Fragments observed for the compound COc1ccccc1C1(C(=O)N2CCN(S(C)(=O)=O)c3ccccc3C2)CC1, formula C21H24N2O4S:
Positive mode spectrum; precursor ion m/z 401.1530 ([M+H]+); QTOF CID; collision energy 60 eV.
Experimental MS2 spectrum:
abundant (> 30 %): 91.0546 [C7H7+]. less abundant (5–30 %): 107.0497 [C7H7O+]; 115.0547 [C9H7+]; 117.0702 [C9H9+]; 119.0861 [C9H11+]; 131.0497 [C9H7O+]; 132.0574 [C9H8O+]; 147.0821 [C10H11O+]. low abundance (≤ 5 %): 103.0546 [C8H7+]; 104.0618 [C8H8+]; 128.0622 [C10H8+]; 129.0702 [C10H9+].
